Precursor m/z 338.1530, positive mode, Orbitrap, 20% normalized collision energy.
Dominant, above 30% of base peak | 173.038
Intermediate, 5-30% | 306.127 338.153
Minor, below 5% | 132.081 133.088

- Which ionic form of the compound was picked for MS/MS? [M+H]+
- Monoisotopic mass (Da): 337.1460
- what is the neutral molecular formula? C16H23N3O3S
- Annotate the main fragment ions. 306.127 C15H20N3O2S+, 173.038 C6H9N2O2S+
- Characteristic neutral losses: CH4O (methanol) to 306.127
- In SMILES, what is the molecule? COC(CNS(=O)(=O)c1c(C)nn(C)c1C)c1ccccc1C
